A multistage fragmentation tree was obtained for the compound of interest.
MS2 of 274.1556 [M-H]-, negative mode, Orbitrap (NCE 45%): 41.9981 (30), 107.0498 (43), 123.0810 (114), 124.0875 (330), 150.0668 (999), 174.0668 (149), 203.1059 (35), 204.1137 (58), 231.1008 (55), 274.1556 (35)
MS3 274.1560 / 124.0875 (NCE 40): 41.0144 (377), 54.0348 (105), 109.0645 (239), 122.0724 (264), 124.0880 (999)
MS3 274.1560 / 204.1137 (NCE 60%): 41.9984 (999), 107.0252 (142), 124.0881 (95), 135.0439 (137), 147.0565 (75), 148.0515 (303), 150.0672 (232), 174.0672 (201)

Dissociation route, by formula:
C15H20N3O2-, minus C9H10O2 gives C6H10N3-
C15H20N3O2-, minus C4H6O gives C11H14N3O-
Which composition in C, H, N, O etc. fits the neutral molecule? C15H21N3O2
Annotation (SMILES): CCc1[nH]nc(NC(=O)c2cc(C(C)C)oc2C)c1C
